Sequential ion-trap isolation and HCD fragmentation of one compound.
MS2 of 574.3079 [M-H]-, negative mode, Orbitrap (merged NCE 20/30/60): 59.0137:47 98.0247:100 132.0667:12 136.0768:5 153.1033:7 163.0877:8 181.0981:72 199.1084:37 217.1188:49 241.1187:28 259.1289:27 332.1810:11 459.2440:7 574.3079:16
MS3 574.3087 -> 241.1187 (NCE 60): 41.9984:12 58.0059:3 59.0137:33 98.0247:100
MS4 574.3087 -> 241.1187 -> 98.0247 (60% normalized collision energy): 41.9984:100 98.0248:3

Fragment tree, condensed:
C25H44N5O10- -(C14H27N3O6)-> C11H17N2O4- -(C7H13NO2)-> C4H4NO2-
- Which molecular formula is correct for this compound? C25H45N5O10
- Assigned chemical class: Fatty Acyls / Fatty amides
- Write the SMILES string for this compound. CC(=O)N(O)CCCCCNC(=O)CCC(=O)N(O)CCCCCNC(=O)CCC(=O)N(O)CCCCC(=O)O
- Molecule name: MFO-1
